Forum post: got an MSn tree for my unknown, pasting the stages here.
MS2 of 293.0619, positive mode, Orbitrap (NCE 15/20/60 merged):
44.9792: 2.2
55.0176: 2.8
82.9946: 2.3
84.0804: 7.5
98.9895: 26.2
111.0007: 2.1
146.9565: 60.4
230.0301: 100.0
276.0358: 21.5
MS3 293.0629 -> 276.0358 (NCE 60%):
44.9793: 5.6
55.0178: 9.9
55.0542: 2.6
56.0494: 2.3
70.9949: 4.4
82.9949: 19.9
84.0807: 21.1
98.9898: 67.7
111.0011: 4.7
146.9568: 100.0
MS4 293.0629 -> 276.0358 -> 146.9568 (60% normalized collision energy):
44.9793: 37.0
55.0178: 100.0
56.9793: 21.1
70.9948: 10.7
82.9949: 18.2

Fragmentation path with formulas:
C10H17N2O4S2+ -(H3N)-> C10H14NO4S2+ -(C6H11NO2)-> C4H3O2S2+
- Adduct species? [M+NH4]+
- Anyone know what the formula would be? C10H13NO4S2
- Propose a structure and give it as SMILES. s1cccc1S(=O)(=O)N1CCCCC1C(=O)O
